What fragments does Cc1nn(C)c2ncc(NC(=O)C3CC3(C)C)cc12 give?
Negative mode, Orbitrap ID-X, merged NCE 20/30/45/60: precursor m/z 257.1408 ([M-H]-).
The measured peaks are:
257.140 100
161.083 67
146.059 55
105.033 22
120.056 7
95.050 6
138.067 4
